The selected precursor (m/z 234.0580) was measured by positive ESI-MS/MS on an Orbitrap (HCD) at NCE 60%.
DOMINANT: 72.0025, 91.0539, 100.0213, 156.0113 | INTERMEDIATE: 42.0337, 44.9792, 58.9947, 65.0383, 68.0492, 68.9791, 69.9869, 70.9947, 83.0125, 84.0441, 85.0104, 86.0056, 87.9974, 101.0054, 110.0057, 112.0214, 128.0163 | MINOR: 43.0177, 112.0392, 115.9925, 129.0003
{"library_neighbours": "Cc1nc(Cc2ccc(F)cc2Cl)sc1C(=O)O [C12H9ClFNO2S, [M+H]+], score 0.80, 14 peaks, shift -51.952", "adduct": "[M+H]+", "neutral_mass": "233.0510", "formula": "C12H11NO2S", "fragments": "156.0113 C6H6NO2S+; 128.0163 C5H6NOS+; 112.0214 C5H6NS+; 110.0057 C5H4NS+; 100.0213 C4H6NS+; 91.0539 C7H7+; 86.0056 C3H4NS+", "diagnostic_ions": "91.0539 = benzyl/tropylium", "smiles": "Cc1nc(Cc2ccccc2)sc1C(=O)O"}
